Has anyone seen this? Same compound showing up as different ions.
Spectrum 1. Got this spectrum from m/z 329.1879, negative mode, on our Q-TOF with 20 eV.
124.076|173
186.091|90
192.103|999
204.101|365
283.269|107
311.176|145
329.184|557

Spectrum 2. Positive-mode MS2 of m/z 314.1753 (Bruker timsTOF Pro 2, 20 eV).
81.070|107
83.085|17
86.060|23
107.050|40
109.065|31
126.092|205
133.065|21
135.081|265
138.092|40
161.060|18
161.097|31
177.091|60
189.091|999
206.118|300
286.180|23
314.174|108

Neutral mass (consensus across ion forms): 330.1952 from 329.1879 as [M-H]-; 330.1946 from 314.1753 as [M+H-NH3]+
Elemental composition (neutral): C19H26N2O3. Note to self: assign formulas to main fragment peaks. from the [M-H]- precursor, 311.176 C19H23N2O2-; 204.101 C12H14NO2-; 192.103 C11H14NO2-; 186.091 C12H12NO-; 124.076 C7H10NO-. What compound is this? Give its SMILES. C1C=CCCC1C(=O)NCC(Cc1ccc(OCC)cc1)C(N)=O.
